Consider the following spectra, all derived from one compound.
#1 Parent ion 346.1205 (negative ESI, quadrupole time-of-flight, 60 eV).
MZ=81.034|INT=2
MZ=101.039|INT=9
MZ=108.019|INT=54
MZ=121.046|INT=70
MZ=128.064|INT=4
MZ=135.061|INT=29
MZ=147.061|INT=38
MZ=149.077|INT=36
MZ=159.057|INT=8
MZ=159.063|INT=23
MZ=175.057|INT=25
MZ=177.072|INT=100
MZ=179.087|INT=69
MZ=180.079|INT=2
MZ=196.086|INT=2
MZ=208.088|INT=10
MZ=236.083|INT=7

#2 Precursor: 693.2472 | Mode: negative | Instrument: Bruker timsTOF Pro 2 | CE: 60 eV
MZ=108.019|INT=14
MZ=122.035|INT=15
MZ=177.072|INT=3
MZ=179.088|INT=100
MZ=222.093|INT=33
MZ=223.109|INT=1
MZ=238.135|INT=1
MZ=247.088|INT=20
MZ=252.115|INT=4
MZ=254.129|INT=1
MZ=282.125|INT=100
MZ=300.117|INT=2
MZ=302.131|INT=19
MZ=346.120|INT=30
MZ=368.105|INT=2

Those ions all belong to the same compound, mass 347.1278 from 346.1205 as [M-H]-; 347.1272 from 693.2472 as [2M-H]-.
formula: C17H18FN3O4
fragments: from the [2M-H]- precursor, 302.131 C16H17FN3O2-, 282.125 C16H16N3O2-, 222.093 C12H13FNO2-, 179.088 C11H12FO-, 122.035 C5H4N3O-
smiles: O=C(O)Cn1ccc(NC(=O)C2(c3cccc(F)c3)CCOCC2)n1
name: 2-{3-[4-(3-fluorophenyl)oxane-4-amido]-1H-pyrazol-1-yl}acetic acid
